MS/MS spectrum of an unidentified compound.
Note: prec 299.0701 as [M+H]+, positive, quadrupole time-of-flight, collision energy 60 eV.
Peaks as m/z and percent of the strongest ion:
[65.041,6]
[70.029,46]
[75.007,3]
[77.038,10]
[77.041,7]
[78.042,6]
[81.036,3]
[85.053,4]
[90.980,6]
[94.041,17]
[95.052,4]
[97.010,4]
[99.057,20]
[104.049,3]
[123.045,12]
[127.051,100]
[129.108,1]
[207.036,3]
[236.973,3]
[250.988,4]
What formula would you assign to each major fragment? 250.988 C10H5NO5S+; 127.051 C5H7N2O2+; 99.057 C4H7N2O+; 97.010 C5H5S+; 94.041 C6H6O+; 85.053 C4H7NO+; 77.038 C6H5+; 70.029 C3H4NO+. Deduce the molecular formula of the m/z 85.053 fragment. C4H7NO+. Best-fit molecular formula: C12H14N2O5S. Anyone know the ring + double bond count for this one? 7. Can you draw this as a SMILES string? C(Oc1cccc(S(C)(=O)=O)c1)C(=O)N1CCNC1=O. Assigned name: 1-[2-(3-methanesulfonylphenoxy)acetyl]imidazolidin-2-one.
